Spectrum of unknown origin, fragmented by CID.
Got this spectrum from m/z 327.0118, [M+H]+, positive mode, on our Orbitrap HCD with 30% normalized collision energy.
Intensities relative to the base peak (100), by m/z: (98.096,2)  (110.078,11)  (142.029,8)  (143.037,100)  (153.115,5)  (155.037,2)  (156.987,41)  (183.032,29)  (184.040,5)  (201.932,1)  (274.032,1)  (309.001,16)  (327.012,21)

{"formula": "C14H12Cl2N2OS", "rdbe": "9", "groups": "amide, thioether, benzene ring, pyridine, aryl chloride", "smiles": "Cc1nc(NC(=O)CSc2ccc(Cl)cc2)ccc1Cl"}
